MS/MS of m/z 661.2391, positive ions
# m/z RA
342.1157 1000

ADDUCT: [2M+Na]+
NEUTRAL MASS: 319.1242
FORMULA: C17H21NO3S
RDBE: 8
INSTRUMENT: Bruker timsTOF Pro 2
COLLISION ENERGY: 20/40/60 eV combined
CCS: 289.7
